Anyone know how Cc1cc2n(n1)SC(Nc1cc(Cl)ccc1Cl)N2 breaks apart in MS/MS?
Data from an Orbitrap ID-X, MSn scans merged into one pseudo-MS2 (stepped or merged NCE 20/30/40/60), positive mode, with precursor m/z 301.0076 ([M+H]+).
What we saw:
# Peak m/z,Relative intensity (%)
55.029,9
71.990,12
81.045,8
82.052,13
84.985,8
100.075,15
140.028,100
161.987,7
